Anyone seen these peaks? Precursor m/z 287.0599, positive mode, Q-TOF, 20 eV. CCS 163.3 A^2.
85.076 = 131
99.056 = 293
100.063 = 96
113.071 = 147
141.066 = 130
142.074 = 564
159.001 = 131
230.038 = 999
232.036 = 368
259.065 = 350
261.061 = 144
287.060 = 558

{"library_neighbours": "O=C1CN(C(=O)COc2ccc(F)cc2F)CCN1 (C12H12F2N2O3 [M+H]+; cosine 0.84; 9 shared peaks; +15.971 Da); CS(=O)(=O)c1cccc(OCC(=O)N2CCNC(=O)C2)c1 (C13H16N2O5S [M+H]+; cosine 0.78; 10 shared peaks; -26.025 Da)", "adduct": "[M+H]+", "candidate_formulas": "C13H10N4O2S (+0.6 ppm), C12H12ClFN2O3 (+2.0 ppm), C12H14O6S (+5.3 ppm), C18H7FN2O (-5.7 ppm), C7H12F2N4O4S (-7.4 ppm); 47 CHNOPSFCl formulas within 10 ppm", "formula": "C12H12ClFN2O3", "fragments": "259.065 C11H13ClFN2O2+, 230.038 C10H10ClFNO2+, 142.074 C6H10N2O2+, 113.071 C5H9N2O+, 99.056 C4H7N2O+", "groups": "amide; lactam; benzene ring; piperazine; aryl fluoride; aryl chloride", "smiles": "c1(OCC(=O)N2CCNC(=O)C2)ccc(F)cc1Cl"}
